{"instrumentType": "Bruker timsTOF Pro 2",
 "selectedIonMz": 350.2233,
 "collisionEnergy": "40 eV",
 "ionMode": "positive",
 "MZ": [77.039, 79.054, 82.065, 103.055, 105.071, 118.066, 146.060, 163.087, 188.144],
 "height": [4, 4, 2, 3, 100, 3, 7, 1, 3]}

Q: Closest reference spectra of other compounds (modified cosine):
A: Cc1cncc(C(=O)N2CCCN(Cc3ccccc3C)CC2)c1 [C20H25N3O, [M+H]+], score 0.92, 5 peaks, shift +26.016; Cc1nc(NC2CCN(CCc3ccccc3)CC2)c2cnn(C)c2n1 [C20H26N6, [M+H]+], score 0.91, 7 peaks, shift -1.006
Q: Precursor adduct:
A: [M+H]+
Q: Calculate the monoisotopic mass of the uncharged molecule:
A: 349.2154
Q: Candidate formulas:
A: C22H27N3O (+1.7 ppm), C16H29F2N3O3 (-4.8 ppm), C15H24FN9 (+6.2 ppm), C16H32ClN3O3 (+8.0 ppm); 20 CHNOPSFCl formulas within 10 ppm
Q: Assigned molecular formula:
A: C22H27N3O
Q: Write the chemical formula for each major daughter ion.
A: 146.060 C9H8NO+, 105.071 C8H9+, 103.055 C8H7+, 79.054 C6H7+, 77.039 C6H5+
Q: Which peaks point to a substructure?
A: 77.039 = phenyl
Q: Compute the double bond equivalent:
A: 11
Q: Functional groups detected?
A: amide; tertiary amine; benzene ring; pyridine; piperidine
Q: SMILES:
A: Cc1ccccc1CN1CCC(NC(=O)c2cccnc2C2CC2)CC1
